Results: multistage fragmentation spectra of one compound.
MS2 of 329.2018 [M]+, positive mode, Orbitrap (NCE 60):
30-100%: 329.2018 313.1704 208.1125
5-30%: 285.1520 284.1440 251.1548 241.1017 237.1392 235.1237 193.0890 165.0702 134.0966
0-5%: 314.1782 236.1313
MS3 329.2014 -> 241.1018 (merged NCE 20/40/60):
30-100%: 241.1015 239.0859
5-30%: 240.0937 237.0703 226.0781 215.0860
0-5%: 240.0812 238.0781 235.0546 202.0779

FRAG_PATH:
C23H25N2+ -(C4H12N2)-> C19H13+
Q: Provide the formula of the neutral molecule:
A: C23H25N2+
Q: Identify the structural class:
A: Benzenoids > Benzene and substituted derivatives > Diphenylmethanes
Q: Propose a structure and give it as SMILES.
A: CN(C)c1ccc(C(=C2C=CC(=[N+](C)C)C=C2)c2ccccc2)cc1
Q: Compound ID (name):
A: Malachite green cation
